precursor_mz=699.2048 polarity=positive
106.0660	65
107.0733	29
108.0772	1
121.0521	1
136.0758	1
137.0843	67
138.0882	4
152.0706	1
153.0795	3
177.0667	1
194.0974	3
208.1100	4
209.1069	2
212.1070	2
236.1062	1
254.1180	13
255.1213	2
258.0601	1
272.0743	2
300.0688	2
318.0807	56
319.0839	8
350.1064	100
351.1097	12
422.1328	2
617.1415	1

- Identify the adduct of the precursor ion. [2M+H]+
- What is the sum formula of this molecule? C17H19NO5S
- Major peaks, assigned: 350.1064 C17H20NO5S+, 137.0843 C8H11NO+, 106.0660 C7H8N+
- Tentative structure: COCc1cccc(NS(=O)(=O)c2ccc(CCC(=O)O)cc2)c1
- Instrument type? Bruker timsTOF Pro 2
- Collision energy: stepped 20/40/60 eV
- CCS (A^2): 239.4
